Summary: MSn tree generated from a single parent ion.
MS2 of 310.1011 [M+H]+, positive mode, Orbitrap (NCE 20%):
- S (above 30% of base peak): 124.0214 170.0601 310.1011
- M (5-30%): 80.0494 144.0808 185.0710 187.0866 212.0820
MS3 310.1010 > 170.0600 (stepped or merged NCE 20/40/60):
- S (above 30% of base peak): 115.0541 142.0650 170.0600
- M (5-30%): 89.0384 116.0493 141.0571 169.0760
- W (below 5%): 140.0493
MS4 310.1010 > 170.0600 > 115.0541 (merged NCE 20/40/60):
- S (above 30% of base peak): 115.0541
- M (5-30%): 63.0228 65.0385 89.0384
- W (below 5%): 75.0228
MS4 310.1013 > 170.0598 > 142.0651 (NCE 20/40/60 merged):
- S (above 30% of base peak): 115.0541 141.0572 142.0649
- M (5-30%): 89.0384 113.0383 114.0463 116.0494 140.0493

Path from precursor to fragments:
C17H16N3OS+ -(C6H8N2S)-> C11H8NO+ -(C2HNO)-> C9H7+
C17H16N3OS+ -(C6H8N2S)-> C11H8NO+ -(CO)-> C10H8N+
Formula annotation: C17H15N3OS
SMILES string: Cc1ccsc1C=NNC(=O)c1ccc(-n2cccc2)cc1
